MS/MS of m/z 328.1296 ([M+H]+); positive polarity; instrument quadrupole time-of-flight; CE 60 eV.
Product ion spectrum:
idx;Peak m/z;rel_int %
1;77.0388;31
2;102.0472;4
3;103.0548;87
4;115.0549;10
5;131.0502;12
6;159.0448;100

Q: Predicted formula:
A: C17H17N3O4
Q: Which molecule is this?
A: 3-(5-methyl-1,3,4-oxadiazol-2-yl)-4-(3-methyl-1-benzofuran-2-carbonyl)morpholine
Q: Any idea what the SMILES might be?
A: Cc1nnc(C2COCCN2C(=O)c2oc3ccccc3c2C)o1
